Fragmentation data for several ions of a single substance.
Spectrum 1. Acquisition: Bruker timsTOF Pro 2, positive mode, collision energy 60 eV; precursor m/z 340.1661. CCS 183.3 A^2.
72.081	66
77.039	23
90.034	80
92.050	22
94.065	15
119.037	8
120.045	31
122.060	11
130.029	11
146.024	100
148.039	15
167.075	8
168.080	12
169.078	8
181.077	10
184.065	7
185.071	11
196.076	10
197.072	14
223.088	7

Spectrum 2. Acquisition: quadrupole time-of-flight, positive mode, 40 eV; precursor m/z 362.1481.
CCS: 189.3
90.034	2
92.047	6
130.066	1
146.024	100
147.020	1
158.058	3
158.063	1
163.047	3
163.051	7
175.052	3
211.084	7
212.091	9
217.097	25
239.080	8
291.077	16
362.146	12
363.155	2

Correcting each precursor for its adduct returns 339.1588 from 340.1661 as [M+H]+, 339.1589 from 362.1481 as [M+Na]+.
1. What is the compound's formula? C19H21N3O3
2. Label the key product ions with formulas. from the [M+H]+ precursor, 146.024 C8H4NO2+, 120.045 C7H6NO+, 90.034 C6H4N+, 77.039 C6H5+, 72.081 C4H10N+
3. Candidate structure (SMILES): C1CCc2onc(C(=O)Nc3ccccc3C(=O)N3CCCC3)c2C1
